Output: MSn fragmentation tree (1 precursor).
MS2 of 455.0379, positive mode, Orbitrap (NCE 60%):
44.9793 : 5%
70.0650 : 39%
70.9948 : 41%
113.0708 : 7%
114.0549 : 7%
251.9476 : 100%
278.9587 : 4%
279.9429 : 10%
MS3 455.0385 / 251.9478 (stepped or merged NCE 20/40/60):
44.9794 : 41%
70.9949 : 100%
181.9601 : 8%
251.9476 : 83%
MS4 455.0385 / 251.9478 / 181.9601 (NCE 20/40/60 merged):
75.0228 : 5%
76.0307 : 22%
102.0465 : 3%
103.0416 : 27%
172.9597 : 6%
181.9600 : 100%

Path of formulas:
C17H20BrN4O4S+, minus C7H13N3O4 gives C10H7BrNS+
{"adduct": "[M+H]+", "formula": "C17H19BrN4O4S", "smiles": "NC(=O)NCCCC(NC(=O)Cc1csc(-c2cccc(Br)c2)n1)C(=O)O"}
